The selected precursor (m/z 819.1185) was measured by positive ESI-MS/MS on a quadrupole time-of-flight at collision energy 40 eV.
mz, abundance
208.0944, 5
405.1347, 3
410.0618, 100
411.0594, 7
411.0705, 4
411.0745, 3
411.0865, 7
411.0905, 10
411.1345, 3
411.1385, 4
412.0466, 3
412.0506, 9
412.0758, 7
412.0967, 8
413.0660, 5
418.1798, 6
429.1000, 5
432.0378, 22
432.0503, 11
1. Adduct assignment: [2M+H]+
2. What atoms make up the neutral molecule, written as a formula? C20H15N3O3S2
